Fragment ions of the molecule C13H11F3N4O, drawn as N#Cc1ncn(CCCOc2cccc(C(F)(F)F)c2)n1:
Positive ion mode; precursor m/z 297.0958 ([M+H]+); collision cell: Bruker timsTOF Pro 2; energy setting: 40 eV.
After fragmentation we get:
MZ=95.0357|INT=177 = C3H3N4+
MZ=107.0357|INT=63 = C4H3N4+
MZ=115.0547|INT=22 = C9H7+
MZ=127.0360|INT=590 = C7H5F2+
MZ=135.0671|INT=980
MZ=143.0307|INT=76 = C7H5F2O+
MZ=145.0266|INT=1000 = C7H4F3+
MZ=147.0422|INT=175 = C7H6F3+
MZ=155.0308|INT=22 = C8H5F2O+
MZ=163.0376|INT=38 = C7H6F3O+
MZ=173.0329|INT=170
MZ=175.0372|INT=840 = C8H6F3O+
MZ=183.0621|INT=28 = C10H9F2O+
Collision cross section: 161.3
